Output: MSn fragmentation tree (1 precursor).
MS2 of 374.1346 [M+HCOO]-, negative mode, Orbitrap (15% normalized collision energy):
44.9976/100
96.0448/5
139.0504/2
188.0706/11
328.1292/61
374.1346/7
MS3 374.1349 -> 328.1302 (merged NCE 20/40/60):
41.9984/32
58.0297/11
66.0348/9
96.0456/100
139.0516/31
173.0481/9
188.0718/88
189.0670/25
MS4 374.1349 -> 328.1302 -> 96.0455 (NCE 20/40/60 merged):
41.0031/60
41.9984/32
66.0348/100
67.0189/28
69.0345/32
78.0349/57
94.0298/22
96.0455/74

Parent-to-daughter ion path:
C18H20N3O6- -(CH2O2)-> C17H18N3O4- -(C12H12N2O3)-> C5H6NO-
What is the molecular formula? C17H19N3O4. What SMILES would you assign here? COc1cccc(N2CC(NC(=O)NCc3ccco3)CC2=O)c1.
